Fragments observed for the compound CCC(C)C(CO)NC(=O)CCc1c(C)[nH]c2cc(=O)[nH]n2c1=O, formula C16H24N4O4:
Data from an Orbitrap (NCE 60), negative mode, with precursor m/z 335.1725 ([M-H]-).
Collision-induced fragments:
41.9979|78.9[CNO-] 58.0291|43.0[C2H4NO-] 99.0317|22.8
109.0397|49.8 122.0479|21.5 135.0551|15.7
149.0582|50.7 156.1018|50.9 163.0500|16.3[C8H7N2O2-]
164.0452|100.0[C7H6N3O2-] 176.0451|69.2[C8H6N3O2-] 190.0610|20.0[C9H8N3O2-]
